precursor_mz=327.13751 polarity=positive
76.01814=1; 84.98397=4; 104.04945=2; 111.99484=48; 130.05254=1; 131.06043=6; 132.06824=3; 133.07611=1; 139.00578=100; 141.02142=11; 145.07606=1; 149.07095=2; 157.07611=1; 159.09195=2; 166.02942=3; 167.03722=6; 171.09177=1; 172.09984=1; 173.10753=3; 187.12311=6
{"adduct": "[M+H]+", "formula": "C18H19ClN4", "fragments": "167.03722 C8H8ClN2+, 141.02142 C6H6ClN2+, 139.00578 C6H4ClN2+, 131.06043 C8H7N2+, 111.99484 C5H3ClN+", "groups": "benzene ring; pyridine; imidazole; aryl chloride", "smiles": "CC(C)c1nc2ccccc2n1C1CN(c2ccncc2Cl)C1", "instrument": "Orbitrap ID-X", "collision_energy": "NCE 60%"}
